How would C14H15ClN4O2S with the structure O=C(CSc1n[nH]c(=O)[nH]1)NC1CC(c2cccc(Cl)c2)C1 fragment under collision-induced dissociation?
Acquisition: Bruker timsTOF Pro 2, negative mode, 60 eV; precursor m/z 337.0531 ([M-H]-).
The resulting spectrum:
#Peak m/z	intensity
72.9863	42
84.0203	3
84.9843	4
84.9866	20
98.0236	3
99.0319	7
112.9825	7
114.9855	100
115.9924	90
125.0459	6
127.9902	3
127.9928	5
128.9761	3
Ion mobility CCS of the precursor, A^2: 178.0
